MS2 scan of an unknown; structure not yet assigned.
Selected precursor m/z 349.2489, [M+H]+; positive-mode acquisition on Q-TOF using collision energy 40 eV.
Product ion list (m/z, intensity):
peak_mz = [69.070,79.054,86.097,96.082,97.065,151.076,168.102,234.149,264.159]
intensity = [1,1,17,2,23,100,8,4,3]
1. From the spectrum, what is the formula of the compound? C20H32N2O3
2. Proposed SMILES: CCc1cc(C(=O)NCC2(N3CCCCC3)CCOCC2)oc1CC
